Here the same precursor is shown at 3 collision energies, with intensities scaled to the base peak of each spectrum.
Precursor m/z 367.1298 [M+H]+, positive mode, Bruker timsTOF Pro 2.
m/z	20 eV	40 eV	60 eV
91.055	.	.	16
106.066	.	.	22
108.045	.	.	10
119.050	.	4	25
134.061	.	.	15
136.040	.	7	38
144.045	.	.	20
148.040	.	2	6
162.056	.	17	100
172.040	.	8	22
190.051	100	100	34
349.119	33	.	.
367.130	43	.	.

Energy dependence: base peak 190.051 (C10H8NO3+) at low CE -> 162.056 (C9H8NO2+) at high CE.
{"fragments": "349.119 C20H17N2O4+, 190.051 C10H8NO3+, 172.040 C10H6NO2+, 162.056 C9H8NO2+, 144.045 C9H6NO+, 136.040 C7H6NO2+, 134.061 C8H8NO+, 119.050 C8H7O+", "formula": "C20H18N2O5", "smiles": "C(=O)(O)c1cccc2c1CN(C(=O)c1cccc3c1OC(C)C(=O)N3)CC2"}
